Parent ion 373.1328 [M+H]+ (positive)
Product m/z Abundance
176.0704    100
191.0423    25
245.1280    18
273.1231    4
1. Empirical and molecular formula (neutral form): C18H20N4O3S
2. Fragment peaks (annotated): 273.1231 C15H17N2O3+, 245.1280 C14H17N2O2+, 176.0704 C10H10NO2+
3. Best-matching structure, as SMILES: CC(=O)NCc1ccc(C(=O)N2CCCC2C(=O)Nc2nccs2)cc1
4. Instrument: Orbitrap ID-X
5. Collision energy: NCE 30%
